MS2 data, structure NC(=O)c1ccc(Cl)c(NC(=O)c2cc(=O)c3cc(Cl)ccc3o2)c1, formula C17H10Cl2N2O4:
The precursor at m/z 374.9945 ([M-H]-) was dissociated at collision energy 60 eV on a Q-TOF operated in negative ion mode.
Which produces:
+ (<5%) | 151.9899 [C7H3ClNO-]
+++ (>30%) | 110.9998 [C6H4Cl-], 143.0144, 178.9911 [C9H4ClO2-]
Ion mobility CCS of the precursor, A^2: 185.5
